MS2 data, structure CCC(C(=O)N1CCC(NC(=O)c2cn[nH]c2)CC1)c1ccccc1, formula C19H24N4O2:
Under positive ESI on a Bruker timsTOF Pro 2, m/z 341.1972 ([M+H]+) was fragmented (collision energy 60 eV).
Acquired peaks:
strong (>30%): 91.0546 [C7H7+]
medium (5-30%): 84.0812 [C5H10N+] 95.0245 [C4H3N2O+]
CCS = 187.3
